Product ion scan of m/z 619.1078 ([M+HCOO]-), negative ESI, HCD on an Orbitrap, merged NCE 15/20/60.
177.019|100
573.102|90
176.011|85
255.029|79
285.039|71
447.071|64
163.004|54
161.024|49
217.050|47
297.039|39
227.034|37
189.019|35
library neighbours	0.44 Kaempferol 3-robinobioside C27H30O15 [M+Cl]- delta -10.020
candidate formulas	C23H25ClF2N4O7S (-0.8 ppm), C19H26F3N4O9PS (-2.5 ppm), C30H22O12 (-2.7 ppm), C32H16F6N2O2 (-3.5 ppm); 451 CHNOPSFCl formulas within 5 ppm
formula	C30H22O12
fragments	573.102 C30H21O12-, 447.071 C24H15O9-, 285.039 C15H9O6-, 255.029 C14H7O5-, 177.019 C9H5O4-, 176.011 C9H4O4-, 163.004 C8H3O4-, 161.024 C9H5O3-
class	2-arylbenzofuran flavonoids
smiles	O=C1Oc2cc(O)c3c(c2C12c1c(O)cc(O)cc1OC2c1ccc(O)c(O)c1)OC(c1ccc(O)c(O)c1)C(O)C3
